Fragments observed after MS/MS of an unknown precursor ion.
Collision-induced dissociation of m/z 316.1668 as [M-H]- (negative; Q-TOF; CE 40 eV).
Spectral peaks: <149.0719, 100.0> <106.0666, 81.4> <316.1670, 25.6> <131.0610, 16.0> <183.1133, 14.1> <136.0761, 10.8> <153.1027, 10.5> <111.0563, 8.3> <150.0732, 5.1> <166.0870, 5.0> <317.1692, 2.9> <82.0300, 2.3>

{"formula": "C17H23N3O3", "name": "3-cyclopropyl-N-[(2S,3S)-6-oxo-2-(oxolan-2-yl)piperidin-3-yl]-1H-pyrrole-2-carboxamide", "smiles": "C1CCC(C2NC(=O)CCC2NC(=O)c2[nH]ccc2C2CC2)O1"}
